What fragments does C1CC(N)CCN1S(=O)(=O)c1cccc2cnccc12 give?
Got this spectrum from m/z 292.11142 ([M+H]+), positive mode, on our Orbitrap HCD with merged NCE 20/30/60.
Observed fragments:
[146.05993:1000]|[221.03793:679]|[292.11167:542]|[192.01115:532]|[156.05550:462]|[275.08507:319]|[128.04941:284]|[129.05718:169]
[99.09145:135]|[194.02688:81]|[130.06494:80]|[82.06486:77]
